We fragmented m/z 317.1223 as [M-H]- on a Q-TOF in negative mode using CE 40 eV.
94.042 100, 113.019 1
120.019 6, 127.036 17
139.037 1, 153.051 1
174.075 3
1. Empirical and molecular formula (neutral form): C16H16F2N4O
2. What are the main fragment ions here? 127.036 C7H5F2-, 120.019 C5H2N3O-
3. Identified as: 3-(3,4-difluorophenyl)-N-(pyridazin-4-yl)piperidine-1-carboxamide
4. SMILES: O=C(Nc1ccnnc1)N1CCCC(c2ccc(F)c(F)c2)C1
